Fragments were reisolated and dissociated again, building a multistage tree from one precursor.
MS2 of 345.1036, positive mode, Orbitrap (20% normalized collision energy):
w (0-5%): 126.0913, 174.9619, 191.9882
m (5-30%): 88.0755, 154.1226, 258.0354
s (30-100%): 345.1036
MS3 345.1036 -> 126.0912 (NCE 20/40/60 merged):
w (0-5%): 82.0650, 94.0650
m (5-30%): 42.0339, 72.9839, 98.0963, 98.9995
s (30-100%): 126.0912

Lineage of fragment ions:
C15H22ClN2O3S+ -(C8H10ClNO2S)-> C7H12NO+
adduct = [M+H]+
formula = C15H21ClN2O3S
smiles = O=S(=O)(NCC1(N2CCOCC2)CCC1)c1ccccc1Cl
